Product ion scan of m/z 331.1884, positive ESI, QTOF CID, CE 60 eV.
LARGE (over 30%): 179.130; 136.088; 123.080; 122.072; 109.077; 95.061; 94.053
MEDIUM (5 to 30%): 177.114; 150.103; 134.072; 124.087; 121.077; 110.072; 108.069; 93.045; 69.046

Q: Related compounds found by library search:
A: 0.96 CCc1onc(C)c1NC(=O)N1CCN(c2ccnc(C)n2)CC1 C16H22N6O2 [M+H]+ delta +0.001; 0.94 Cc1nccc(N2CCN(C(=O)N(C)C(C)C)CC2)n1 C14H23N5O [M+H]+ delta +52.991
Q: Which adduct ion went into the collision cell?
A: [M+H]+
Q: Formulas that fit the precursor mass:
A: C16H22N6O2 (+2.1 ppm), C18H28F2OS (-5.4 ppm), C11H20F2N10 (-8.9 ppm); 37 CHNOPSFCl formulas within 10 ppm
Q: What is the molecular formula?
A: C16H22N6O2
Q: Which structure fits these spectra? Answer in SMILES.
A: CCc1noc(C)c1NC(=O)N1CCN(c2ccnc(C)n2)CC1
Q: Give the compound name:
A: N-(3-ethyl-5-methyl-1,2-oxazol-4-yl)-4-(2-methylpyrimidin-4-yl)piperazine-1-carboxamide
